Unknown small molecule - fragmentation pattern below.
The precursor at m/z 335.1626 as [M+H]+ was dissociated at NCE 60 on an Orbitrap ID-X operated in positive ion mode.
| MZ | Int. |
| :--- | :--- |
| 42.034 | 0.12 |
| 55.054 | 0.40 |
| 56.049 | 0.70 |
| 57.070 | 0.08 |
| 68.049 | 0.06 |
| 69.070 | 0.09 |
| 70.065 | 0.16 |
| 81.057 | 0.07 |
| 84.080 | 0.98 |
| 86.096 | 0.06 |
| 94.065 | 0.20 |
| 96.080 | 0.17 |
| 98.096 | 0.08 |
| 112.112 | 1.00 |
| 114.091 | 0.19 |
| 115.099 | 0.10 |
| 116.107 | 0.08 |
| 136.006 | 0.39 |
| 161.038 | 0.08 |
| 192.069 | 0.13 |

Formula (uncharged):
C14H26N2O5S
Structure, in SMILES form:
CC1(C)CCN(S(=O)(=O)N2CCOC(C)(C)C2)C(C(=O)O)C1
